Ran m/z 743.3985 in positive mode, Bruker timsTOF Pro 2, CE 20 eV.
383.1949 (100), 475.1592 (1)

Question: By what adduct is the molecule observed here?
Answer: [2M+Na]+
Question: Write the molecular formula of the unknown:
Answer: C20H28N2O4
Question: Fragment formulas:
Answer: 383.1949 C20H28N2NaO4+
